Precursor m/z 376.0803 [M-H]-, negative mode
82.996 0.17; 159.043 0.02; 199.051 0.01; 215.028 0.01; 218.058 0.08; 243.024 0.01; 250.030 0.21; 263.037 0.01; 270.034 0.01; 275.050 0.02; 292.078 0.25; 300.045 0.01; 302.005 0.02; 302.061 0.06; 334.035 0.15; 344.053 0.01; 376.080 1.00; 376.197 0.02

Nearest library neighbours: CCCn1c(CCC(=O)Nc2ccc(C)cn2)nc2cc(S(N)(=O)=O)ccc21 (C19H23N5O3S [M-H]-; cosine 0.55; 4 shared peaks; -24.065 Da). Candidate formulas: C10H25ClN5O2PS2 (0.0 ppm), C17H19N3O3S2 (+2.1 ppm), C22H16FNO2S (-2.7 ppm), C14H21ClN3O5P (-8.4 ppm); 133 CHNOPSFCl formulas within 10 ppm. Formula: C17H19N3O3S2. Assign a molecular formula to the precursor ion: C17H18N3O3S2-. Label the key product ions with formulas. 334.035 C14H12N3O3S2-, 250.030 C10H8N3O3S-, 82.996 C4H3S-. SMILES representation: CCCSc1nc2c(c(=O)[nH]1)C(c1cccs1)C(C(=O)OC)=C(C)N2. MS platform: Bruker timsTOF Pro 2. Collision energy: stepped 20/40/60 eV. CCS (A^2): 191.4.
